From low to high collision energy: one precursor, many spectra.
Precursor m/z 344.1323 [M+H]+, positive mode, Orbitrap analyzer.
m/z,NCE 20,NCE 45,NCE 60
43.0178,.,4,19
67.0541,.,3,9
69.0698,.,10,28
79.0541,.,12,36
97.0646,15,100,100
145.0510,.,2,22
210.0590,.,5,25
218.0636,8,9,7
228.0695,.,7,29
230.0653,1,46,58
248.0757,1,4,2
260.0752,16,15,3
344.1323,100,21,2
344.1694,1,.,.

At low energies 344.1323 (C14H17F3N5O2+) dominates the spectrum; 97.0646 (C6H9O+) does so at high energies.
1. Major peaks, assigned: 260.0752 C9H9F3N5O+; 230.0653 C8H7F3N5+; 228.0695 C8H8F2N5O+; 210.0590 C8H6F2N5+; 145.0510 C7H5N4+; 97.0646 C6H9O+; 79.0541 C6H7+; 69.0698 C5H9+
2. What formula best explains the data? C14H16F3N5O2
3. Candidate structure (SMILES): FC(F)(F)c1nc(N2CCOC3(CCCOC3)C2)c2[nH]cnc2n1
